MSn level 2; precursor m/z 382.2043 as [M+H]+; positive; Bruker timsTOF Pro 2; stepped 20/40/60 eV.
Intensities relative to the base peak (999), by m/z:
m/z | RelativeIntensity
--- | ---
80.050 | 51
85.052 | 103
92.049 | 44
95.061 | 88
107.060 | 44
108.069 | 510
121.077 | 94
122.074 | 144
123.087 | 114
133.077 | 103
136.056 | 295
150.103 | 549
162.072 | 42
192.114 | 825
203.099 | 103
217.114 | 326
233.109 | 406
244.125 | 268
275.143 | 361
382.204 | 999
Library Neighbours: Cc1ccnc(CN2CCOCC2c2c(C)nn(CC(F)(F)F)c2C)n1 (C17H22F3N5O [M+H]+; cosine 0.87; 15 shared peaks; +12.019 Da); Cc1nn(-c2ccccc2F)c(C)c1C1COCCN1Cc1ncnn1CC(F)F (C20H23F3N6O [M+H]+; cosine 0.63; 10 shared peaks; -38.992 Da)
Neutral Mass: 381.1965
Formula: C21H24FN5O
Fragments: 244.125 C14H15FN3+, 233.109 C13H14FN2O+, 217.114 C13H14FN2+, 203.099 C12H12FN2+, 192.114 C10H14N3O+, 121.077 C7H9N2+, 95.061 C5H7N2+, 80.050 C5H6N+
Name: 3-[1-(2-fluorophenyl)-3,5-dimethyl-1H-pyrazol-4-yl]-4-[(6-methylpyrimidin-4-yl)methyl]morpholine
Smiles: Cc1cc(CN2CCOCC2c2c(C)nn(-c3ccccc3F)c2C)ncn1
